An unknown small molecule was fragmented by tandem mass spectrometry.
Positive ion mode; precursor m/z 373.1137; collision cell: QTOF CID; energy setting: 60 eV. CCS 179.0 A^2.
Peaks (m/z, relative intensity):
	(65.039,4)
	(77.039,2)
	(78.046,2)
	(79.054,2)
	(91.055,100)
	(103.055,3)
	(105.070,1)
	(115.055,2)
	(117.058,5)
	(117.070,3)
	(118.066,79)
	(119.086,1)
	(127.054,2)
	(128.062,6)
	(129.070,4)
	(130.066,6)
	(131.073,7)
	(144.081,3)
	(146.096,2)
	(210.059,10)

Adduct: [M+H]+
Formula: C18H17FN4O2S
Groups: aniline nitrogen, sulfonamide, benzene ring, pyrimidine, aryl fluoride
Smiles: O=S1(=O)CCCN1c1cccc(CNc2ncnc3ccc(F)cc23)c1
